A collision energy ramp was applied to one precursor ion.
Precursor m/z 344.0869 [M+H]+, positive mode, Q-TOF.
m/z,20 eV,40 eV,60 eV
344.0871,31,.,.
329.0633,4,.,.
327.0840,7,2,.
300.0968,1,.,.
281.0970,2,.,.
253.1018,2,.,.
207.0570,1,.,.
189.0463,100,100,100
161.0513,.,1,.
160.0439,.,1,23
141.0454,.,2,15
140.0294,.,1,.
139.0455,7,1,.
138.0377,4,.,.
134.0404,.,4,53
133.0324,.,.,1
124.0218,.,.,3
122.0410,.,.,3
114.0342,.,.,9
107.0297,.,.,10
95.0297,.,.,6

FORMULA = C17H14FN3O2S
SMILES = CS(=O)c1ccc(NC(=O)c2ccn(-c3ccccc3F)n2)cc1
